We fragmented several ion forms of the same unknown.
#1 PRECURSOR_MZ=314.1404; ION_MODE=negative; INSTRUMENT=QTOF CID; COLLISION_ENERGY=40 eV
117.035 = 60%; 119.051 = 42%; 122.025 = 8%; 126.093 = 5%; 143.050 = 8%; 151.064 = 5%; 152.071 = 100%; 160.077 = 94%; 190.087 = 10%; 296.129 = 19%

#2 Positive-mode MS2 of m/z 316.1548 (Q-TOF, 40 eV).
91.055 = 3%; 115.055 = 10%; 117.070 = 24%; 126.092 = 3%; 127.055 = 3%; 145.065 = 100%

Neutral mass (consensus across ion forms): 315.1477 from 314.1404 as [M-H]-; 315.1475 from 316.1548 as [M+H]+
Question: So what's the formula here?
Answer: C18H21NO4
Question: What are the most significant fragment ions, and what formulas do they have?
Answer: from the [M+H]+ precursor, 145.065 C10H9O+; 127.055 C10H7+; 126.092 C7H12NO+; 117.070 C9H9+; 115.055 C9H7+
Question: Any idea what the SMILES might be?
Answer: c1ccc2oc(C(C)NC(=O)CC3(C(=O)O)CCCC3)cc2c1
